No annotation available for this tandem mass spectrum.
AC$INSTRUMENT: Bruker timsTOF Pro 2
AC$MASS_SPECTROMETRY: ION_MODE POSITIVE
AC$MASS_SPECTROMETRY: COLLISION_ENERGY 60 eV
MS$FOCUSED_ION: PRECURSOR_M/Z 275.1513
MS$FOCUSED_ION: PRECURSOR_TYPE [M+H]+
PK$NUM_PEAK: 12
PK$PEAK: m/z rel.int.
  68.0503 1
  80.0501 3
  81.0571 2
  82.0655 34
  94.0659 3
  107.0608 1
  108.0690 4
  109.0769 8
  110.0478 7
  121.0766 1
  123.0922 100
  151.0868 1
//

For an [M+H]+ ion, the uncharged species has mass 275.1513 - 1.0073 = 274.1440 Da.
Q: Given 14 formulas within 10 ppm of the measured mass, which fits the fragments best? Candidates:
C11H19FN4O3 -0.3 ppm, 100%
C14H18N4O2 +3.8 ppm, 100%
C9H19ClN8 +6.9 ppm, 100%
C9H16F2N8 -9.4 ppm, 100%
Fragment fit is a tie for C14H18N4O2 and C9H19ClN8. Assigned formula C14H18N4O2 (+3.8 ppm, RDBE 8).
Reading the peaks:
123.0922 C7H11N2+, loss of C7H8N2O2
110.0478 C5H6N2O+, loss of C9H13N2O
109.0769 C6H9N2+, loss of C8H10N2O2
108.0690 C6H8N2+, loss of C8H11N2O2
82.0655 C5H8N+, loss of C9H11N3O2
Portions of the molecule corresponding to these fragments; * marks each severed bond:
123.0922 *Cc1c(C)nn(C)c1C
110.0478 *Nc1cccnc1O*
109.0769 *c1c(C)nn(C)c1C
108.0690 *c1c(C)nn(C)c1C
Record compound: N-(2-methoxypyridin-3-yl)-2-(1,3,5-trimethyl-1H-pyrazol-4-yl)acetamide [C14H18N4O2] n1c(C)c(CC(=O)Nc2cccnc2OC)c(C)n1C
